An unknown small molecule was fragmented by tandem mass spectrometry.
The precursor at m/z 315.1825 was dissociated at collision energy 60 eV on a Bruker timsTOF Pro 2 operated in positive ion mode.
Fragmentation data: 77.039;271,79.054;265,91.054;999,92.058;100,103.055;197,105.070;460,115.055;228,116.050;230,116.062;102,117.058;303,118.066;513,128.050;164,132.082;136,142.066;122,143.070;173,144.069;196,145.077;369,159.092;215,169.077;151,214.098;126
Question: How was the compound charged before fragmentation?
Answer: [M+H]+
Question: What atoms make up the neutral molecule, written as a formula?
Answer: C17H22N4O2
Question: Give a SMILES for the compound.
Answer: Cc1ccc(-n2nc(C)c(C(=O)N3CCOCC3C)n2)c(C)c1
